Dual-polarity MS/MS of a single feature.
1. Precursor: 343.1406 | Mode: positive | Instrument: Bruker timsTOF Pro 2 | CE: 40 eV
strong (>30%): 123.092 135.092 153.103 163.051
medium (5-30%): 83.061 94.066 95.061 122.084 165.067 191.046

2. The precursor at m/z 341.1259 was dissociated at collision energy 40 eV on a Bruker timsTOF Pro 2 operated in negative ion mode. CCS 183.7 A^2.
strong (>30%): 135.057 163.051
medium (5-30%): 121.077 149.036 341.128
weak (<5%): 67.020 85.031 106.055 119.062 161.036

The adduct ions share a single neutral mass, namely 342.1333 from 343.1406 as [M+H]+, 342.1332 from 341.1259 as [M-H]-.
Q: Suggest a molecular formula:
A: C17H18N4O4
Q: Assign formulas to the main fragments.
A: from the [M+H]+ precursor, 191.046 C9H7N2O3+; 163.051 C8H7N2O2+; 153.103 C8H13N2O+; 135.092 C8H11N2+; 123.092 C7H11N2+
Q: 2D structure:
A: n1(C)nccc1C1OCCC1C(=O)Nc1ccc2oc(=O)n(C)c2c1
Q: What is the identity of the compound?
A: (2R,3R)-2-(1-methyl-1H-pyrazol-5-yl)-N-(3-methyl-2-oxo-2,3-dihydro-1,3-benzoxazol-5-yl)oxolane-3-carboxamide
